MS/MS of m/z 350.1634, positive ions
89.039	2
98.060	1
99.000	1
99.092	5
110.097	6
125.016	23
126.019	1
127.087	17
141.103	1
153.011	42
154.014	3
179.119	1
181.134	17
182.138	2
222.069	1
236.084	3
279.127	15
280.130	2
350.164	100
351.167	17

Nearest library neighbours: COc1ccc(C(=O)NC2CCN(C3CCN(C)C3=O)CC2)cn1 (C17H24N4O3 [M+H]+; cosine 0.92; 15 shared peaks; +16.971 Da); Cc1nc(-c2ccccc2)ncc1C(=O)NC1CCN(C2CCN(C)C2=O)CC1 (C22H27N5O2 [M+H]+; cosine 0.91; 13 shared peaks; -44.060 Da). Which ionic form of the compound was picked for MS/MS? [M+H]+. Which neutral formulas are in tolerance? C10H26Cl2FN7O (+0.4 ppm), C18H24ClN3O2 (+1.2 ppm), C14H25FN3O4P (-1.6 ppm); 53 CHNOPSFCl formulas within 10 ppm. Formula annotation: C18H24ClN3O2. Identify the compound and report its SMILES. Cc1c(Cl)cccc1C(=O)NC1CCN(C2CCN(C)C2=O)CC1. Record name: 3-chloro-2-methyl-N-[1-(1-methyl-2-oxopyrrolidin-3-yl)piperidin-4-yl]benzamide. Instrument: Bruker timsTOF Pro 2. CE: 20/40/60 eV combined. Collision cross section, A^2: 184.7.
